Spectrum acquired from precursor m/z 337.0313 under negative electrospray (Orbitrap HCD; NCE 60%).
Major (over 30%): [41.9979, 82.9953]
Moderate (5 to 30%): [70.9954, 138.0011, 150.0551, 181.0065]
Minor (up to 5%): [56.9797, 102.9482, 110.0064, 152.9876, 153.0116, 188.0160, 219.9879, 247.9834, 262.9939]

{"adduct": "[M-H]-", "formula": "C14H14N2O4S2", "smiles": "CCOC(=O)c1c(NC(=O)c2cccs2)sc(C(N)=O)c1C"}
